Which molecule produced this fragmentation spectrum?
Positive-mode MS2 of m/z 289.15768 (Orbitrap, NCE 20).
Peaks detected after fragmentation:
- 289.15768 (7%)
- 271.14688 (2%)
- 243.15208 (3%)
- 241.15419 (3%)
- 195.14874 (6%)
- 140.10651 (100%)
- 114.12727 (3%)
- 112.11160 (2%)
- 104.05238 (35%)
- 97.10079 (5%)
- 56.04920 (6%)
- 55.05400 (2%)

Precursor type [M+H]+; M(neutral) = 289.15768 - 1.0073 = 288.1504 Da.
10 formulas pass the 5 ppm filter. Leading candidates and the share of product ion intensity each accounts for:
C13H24N2O3S -1.2 ppm, 100%
C14H17FN6 +1.8 ppm, 11%
C11H18F2N6O -2.1 ppm, 75%
C13H22ClFN4 -4.5 ppm, 11%
Fragment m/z 104.05238 (C4H10NS+) is derivable from C13H24N2O3S only; C11H18F2N6O lacks the atoms for it.
With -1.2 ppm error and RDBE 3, C13H24N2O3S fits the fragments better than the alternatives.
Candidate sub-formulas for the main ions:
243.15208 C12H23N2OS+, loss of formic acid (or H2O + CO) (CH2O2)
195.14874 C11H19N2O+, loss of C2H6O2S
140.10651 C8H14NO+, loss of C5H11NO2S
114.12727 C7H16N+, loss of C6H9NO3S
104.05238 C4H10NS+, loss of C9H15NO3
97.10079 C7H13+, loss of C6H12N2O3S
56.04920 C3H6N+, loss of C10H19NO3S
Which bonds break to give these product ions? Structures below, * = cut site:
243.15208 *C(CCSC)NC(=O)N1CC(C)CC(C)C1
195.14874 *CCC(*)NC(=O)N1CC(C)CC(C)C1
140.10651 *C(=O)N1CC(C)CC(C)C1
114.12727 *N1CC(C)CC(C)C1
Verdict: CSCCC(NC(=O)N1CC(C)CC(C)C1)C(=O)O (formula C13H24N2O3S).
Which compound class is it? Carboxylic acids and derivatives
